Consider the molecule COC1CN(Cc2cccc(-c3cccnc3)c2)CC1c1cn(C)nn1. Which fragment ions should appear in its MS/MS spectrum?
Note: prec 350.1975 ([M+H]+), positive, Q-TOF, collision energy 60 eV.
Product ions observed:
80.050 <5>(C5H6N+) 82.066 <3>(C5H8N+) 94.065 <5>(C6H8N+) 107.061 <4>(C6H7N2+) 111.068 <3> 115.055 <7>(C9H7+) 121.077 <4>(C7H9N2+) 139.055 <4>(C11H7+) 140.062 <3> 141.070 <10> 166.066 <8>(C12H8N+) 167.073 <100>(C12H9N+) 168.080 <52>(C12H10N+)
CCS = 189.8
